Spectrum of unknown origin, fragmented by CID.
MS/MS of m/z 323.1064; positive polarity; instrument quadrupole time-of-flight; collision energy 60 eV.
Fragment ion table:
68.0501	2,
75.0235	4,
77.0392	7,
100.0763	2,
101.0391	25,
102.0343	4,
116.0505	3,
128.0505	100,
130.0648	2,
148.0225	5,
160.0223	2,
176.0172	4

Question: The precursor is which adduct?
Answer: [M+H]+
Question: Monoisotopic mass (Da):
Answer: 322.0987
Question: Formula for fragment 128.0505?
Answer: C9H6N+
Question: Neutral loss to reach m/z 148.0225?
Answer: C7H13NO4
Question: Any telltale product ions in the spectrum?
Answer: 77.0392 = phenyl
Question: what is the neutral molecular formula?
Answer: C15H18N2O4S
Question: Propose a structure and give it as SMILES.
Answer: COC1CC(CO)N(S(=O)(=O)c2cccc3cccnc23)C1
